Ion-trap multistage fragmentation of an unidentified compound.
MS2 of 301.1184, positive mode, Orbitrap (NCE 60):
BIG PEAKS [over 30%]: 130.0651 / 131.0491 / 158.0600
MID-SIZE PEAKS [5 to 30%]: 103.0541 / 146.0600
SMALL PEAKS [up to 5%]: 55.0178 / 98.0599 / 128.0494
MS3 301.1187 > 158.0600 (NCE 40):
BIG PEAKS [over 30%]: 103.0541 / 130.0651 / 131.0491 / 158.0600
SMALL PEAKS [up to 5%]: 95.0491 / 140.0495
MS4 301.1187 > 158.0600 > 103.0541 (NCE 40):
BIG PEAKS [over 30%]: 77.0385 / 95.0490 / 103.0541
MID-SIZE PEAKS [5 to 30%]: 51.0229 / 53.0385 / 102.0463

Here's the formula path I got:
C16H17N2O4+ -(C6H9NO3)-> C10H8NO+ -(C2HNO)-> C8H7+
{"adduct": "[M+H]+", "formula": "C16H16N2O4", "smiles": "O=C(O)C1CCC1C(=O)NCc1c[nH]c(=O)c2ccccc12"}
